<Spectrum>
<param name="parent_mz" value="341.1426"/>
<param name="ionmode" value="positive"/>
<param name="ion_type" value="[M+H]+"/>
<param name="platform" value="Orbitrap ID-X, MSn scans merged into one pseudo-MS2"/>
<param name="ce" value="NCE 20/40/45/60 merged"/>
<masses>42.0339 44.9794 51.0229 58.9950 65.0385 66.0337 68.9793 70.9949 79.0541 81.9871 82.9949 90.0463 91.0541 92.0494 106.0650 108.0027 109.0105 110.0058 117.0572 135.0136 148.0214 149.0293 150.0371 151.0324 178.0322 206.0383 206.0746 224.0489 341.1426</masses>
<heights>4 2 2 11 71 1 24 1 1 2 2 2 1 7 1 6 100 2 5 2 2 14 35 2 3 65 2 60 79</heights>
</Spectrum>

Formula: C18H20N4OS
Smiles: O=C(NCCCc1ccccc1)c1cc(-c2sc(C)nc2C)[nH]n1
Name: 3-(2,4-dimethylthiazol-5-yl)-N-(3-phenylpropyl)-1H-pyrazole-5-carboxamide
